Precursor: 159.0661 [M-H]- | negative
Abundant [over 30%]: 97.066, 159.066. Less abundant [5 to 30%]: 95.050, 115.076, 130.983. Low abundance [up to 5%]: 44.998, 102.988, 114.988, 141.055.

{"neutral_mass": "160.0736", "formula": "C7H12O4", "neutral_losses": "CO2 (carbon dioxide) to 115.076", "class": "Lipids and lipid-like molecules > Fatty Acyls > Fatty acids and conjugates", "np_class": "Fatty acids > Fatty Acids and Conjugates", "smiles": "O=C(O)CCCCCC(=O)O", "name": "pimelic acid", "reported_from": "Caenorhabditis elegans", "instrument": "Orbitrap ID-X", "collision_energy": "NCE 20"}
